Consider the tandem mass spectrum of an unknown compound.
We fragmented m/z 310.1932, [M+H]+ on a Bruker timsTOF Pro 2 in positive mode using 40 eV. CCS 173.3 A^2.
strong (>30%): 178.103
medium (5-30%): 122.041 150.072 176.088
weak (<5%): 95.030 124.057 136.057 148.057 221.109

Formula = C16H24FN3O2
Smiles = CCC(CO)NC(=O)NC1CCCN(c2cccc(F)c2)C1
